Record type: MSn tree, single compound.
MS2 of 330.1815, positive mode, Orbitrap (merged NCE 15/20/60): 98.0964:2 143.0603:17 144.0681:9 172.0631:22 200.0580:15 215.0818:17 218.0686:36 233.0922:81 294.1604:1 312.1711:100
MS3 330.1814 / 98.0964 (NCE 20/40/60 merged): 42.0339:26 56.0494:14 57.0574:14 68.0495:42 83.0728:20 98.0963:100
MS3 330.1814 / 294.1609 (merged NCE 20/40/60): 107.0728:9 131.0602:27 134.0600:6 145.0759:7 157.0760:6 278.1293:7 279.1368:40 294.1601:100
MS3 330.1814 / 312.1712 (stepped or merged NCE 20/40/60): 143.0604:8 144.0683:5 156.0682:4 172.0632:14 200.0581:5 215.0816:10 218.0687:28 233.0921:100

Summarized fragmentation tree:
C18H24N3O3+, minus C12H12N2O3 gives C6H12N+
C18H24N3O3+, minus H4O2 gives C18H20N3O+
C18H24N3O3+, minus H2O gives C18H22N3O2+
1. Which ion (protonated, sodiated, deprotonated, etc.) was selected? [M+H]+
2. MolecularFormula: C18H23N3O3
3. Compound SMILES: COc1ccc(C)cc1-n1ccc(C(=O)N(C)CC(O)C2CC2)n1
